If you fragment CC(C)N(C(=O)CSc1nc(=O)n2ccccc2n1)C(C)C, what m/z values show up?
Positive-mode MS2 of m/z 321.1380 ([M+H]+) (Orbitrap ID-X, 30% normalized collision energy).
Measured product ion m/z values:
<peaks>
220.018 = 100
192.023 = 33
180.023 = 2
102.128 = 9
</peaks>
